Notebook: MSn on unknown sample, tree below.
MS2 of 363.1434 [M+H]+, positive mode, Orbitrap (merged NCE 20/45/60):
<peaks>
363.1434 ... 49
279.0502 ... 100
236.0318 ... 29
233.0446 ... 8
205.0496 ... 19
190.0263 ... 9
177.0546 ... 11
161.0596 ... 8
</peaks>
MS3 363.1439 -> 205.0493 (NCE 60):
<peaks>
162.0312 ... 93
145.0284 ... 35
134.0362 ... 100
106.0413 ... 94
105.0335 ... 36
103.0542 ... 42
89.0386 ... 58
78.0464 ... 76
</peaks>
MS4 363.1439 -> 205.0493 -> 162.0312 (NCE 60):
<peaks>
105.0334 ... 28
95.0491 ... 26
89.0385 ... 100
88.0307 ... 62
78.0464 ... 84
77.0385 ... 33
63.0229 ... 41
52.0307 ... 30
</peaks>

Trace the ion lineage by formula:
C19H23O7+ -(C8H14O3)-> C11H9O4+ -(C2H3O)-> C9H6O3+
1. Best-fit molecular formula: C19H22O7
2. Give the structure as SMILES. c1c(C(=O)OCCCCCC)cc(=O)c(O)c2c(O)c(O)c(OC)cc12
3. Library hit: CU-CPT22
